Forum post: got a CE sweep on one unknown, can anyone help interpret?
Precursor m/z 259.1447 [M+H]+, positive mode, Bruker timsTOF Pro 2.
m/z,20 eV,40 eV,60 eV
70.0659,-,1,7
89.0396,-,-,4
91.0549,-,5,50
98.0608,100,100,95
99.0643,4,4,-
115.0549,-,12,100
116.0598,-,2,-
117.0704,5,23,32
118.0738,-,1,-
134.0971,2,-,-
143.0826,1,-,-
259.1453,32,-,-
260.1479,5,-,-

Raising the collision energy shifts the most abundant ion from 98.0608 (C5H8NO+) to 115.0549 (C9H7+).
Q: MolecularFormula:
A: C15H18N2O2
Q: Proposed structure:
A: CN1C(=O)CCC1C(=O)NC1Cc2ccccc2C1
